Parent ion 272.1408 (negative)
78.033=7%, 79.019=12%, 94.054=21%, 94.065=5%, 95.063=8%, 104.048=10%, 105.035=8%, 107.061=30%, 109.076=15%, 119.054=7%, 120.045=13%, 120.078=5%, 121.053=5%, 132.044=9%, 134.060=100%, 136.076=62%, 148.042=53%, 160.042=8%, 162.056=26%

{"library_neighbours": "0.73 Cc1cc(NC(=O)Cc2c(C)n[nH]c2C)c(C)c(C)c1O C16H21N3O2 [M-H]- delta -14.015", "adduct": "[M-H]-", "neutral_mass": "273.1477", "candidate_formulas": "C7H21ClFN7O (+0.2 ppm), C8H19N9S (-1.2 ppm), C15H19N3O2 (+1.3 ppm), C12H23ClF3N (+3.5 ppm), C8H16FN9O (+6.9 ppm); 12 CHNOPSFCl formulas within 10 ppm", "formula": "C15H19N3O2", "fragments": "162.056 C9H8NO2-, 148.042 C8H6NO2-, 136.076 C8H10NO-, 134.060 C8H8NO-, 107.061 C6H7N2-", "groups": "amide; phenol; benzene ring; pyrazole", "smiles": "Cc1n[nH]c(C)c1CC(=O)Nc1cc(O)c(C)cc1C", "name": "2-(3,5-dimethyl-1H-pyrazol-4-yl)-N-(5-hydroxy-2,4-dimethylphenyl)acetamide", "instrument": "Bruker timsTOF Pro 2", "collision_energy": "60 eV", "ccs": "164.3"}
